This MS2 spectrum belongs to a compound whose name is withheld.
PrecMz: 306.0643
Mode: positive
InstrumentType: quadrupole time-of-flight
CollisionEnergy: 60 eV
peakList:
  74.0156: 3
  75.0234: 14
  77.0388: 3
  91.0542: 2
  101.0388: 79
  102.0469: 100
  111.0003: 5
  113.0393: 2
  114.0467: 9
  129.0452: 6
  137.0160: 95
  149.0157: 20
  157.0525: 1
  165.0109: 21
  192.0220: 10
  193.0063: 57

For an [M+H]+ ion, the uncharged species has mass 306.0643 - 1.0073 = 305.0570 Da.
Only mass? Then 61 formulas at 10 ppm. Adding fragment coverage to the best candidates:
C9H9F2N5O5 -0.5 ppm, 100%
C14H12ClN3O3 +1.0 ppm, 100%
C13H12N3O4P +1.6 ppm, 100%
C10H13FN3O5P -2.2 ppm, 100%
C12H8FN5O4 +3.3 ppm, 100%
C14H12ClN3O3 and C9H9F2N5O5 tie on the fragments. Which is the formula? C14H12ClN3O3 (+1.0 ppm, RDBE 10).
Subformula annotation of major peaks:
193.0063 C10H6ClO2+, loss of C4H7N3O
192.0220 C10H7ClNO+, loss of C4H6N2O2
165.0109 C9H6ClO+, loss of C5H7N3O2
149.0157 C9H6Cl+, loss of C5H7N3O3
137.0160 C8H6Cl+, loss of C6H7N3O3
102.0469 C8H6+, loss of C6H7ClN3O3
101.0388 C8H5+, loss of C6H8ClN3O3
Fragment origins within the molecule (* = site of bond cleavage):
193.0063 *C(=O)c1oc2ccc(Cl)cc2c1C
165.0109 *c1oc2ccc(Cl)cc2c1C
Solution: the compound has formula C14H12ClN3O3 and SMILES CCc1nonc1NC(=O)c1oc2ccc(Cl)cc2c1C.
